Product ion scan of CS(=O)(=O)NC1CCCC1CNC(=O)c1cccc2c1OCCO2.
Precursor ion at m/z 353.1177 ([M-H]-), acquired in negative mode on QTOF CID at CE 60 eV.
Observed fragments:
strong (>30%): 78.9738 [HNO2S-] 93.9973 [CH4NO2S-] 109.0296 [C6H5O2-] 135.0450 [C8H7O2-] 160.0435 [C6H10NO2S-] 249.1247 [C13H17N2O3-]
medium (5-30%): 63.9631 [O2S-] 78.9858 [CH3O2S-] 79.0188 [C5H3O-] 91.0190 [C6H3O-] 92.0266 [C6H4O-] 108.0226 [C6H4O2-]
